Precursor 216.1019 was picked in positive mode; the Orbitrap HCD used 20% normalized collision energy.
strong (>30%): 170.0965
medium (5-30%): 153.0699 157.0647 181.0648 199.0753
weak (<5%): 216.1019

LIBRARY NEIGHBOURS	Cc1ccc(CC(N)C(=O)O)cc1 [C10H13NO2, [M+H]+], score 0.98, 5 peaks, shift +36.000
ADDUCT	[M+H]+
FORMULA	C13H13NO2
NEUTRAL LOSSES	H3N (ammonia) to 199.0753, CH2O2 (formic acid (or H2O + CO)) to 170.0965
CLASS	Naphthalenes
SMILES	NC(Cc1ccc2ccccc2c1)C(=O)O
NAME	3-(2-Naphthyl)-L-alanine
